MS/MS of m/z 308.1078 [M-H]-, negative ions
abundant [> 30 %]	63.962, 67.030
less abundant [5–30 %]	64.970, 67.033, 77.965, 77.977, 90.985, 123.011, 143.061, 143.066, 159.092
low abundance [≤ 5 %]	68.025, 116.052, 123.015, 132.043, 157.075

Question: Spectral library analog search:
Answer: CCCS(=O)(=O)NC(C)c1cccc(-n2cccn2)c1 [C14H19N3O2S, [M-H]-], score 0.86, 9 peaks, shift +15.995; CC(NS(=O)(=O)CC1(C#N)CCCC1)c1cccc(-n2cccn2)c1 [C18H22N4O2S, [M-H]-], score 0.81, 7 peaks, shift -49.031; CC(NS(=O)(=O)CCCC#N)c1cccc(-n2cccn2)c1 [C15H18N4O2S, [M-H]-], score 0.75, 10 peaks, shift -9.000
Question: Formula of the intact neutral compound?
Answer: C14H19N3O3S
Question: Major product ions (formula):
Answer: 67.030 C3H3N2-, 64.970 HO2S-, 63.962 O2S-
Question: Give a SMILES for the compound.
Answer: COCCS(=O)(=O)NC(C)c1cccc(-n2cccn2)c1
Question: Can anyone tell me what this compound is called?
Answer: 2-methoxy-N-{1-[3-(1H-pyrazol-1-yl)phenyl]ethyl}ethane-1-sulfonamide
Question: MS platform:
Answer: Bruker timsTOF Pro 2
Question: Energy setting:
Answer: 60 eV
Question: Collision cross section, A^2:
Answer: 173.9
